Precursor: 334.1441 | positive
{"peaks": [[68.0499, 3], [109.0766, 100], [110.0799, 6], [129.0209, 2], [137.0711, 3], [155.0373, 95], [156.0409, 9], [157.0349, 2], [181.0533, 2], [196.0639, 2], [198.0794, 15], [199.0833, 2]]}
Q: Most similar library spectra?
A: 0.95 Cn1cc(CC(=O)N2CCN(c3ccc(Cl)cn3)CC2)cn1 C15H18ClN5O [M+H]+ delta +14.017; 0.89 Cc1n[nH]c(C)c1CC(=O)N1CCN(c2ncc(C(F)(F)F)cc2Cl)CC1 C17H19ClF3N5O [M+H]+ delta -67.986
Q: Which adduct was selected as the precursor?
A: [M+H]+
Q: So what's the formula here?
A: C16H20ClN5O
Q: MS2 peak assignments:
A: 198.0794 C9H13ClN3+, 155.0373 C7H8ClN2+, 109.0766 C6H9N2+
Q: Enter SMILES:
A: Cc1n[nH]c(C)c1CC(=O)N1CCN(c2ncccc2Cl)CC1
Q: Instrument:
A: Bruker timsTOF Pro 2
Q: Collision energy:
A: 40 eV
Q: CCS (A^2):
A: 185.9
